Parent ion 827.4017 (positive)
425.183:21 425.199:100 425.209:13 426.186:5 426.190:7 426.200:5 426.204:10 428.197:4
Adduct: [2M+Na]+
Formula: C21H27FN4O3
Instrument: Bruker timsTOF Pro 2
Collision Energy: 20 eV
